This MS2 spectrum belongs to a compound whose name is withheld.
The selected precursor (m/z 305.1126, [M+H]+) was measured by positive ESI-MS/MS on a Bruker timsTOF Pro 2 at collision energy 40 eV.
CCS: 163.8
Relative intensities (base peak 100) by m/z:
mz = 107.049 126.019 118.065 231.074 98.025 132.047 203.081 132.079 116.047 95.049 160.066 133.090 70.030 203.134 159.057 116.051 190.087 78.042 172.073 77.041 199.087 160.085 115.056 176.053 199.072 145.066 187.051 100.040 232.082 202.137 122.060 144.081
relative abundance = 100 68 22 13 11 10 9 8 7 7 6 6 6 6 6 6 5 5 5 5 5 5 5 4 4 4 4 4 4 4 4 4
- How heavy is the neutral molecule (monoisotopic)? 304.1059
- Precursor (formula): C15H17N2O5+
- Product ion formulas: 126.019 C5H4NO3+, 118.065 C8H8N+, 98.025 C4H4NO2+
- Any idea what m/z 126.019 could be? C5H4NO3+
- Molecular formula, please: C15H16N2O5
- Proposed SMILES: COc1cc(C(=O)Nc2ccc(CC(C)C(=O)O)cc2)on1
